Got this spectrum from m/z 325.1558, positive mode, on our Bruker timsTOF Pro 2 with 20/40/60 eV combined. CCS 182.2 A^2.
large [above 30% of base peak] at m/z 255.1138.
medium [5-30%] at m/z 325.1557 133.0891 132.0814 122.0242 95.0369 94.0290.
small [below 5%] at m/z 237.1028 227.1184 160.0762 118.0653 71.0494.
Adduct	[M+H]+
Formula	C19H20N2O3
Smiles	c12c(C)cccc1N(C(=O)c1ccnc(OC3CCOC3)c1)CC2
Name	4-methyl-1-[2-(oxolan-3-yloxy)pyridine-4-carbonyl]-2,3-dihydro-1H-indole
